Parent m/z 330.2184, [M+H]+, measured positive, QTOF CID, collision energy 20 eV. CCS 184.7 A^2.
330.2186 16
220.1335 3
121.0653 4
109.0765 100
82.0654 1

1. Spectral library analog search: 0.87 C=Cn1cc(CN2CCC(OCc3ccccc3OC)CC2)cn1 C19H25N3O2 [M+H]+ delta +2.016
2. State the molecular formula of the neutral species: C19H27N3O2
3. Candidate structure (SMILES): COc1ccccc1COC1CCN(Cc2cn(C)nc2C)CC1
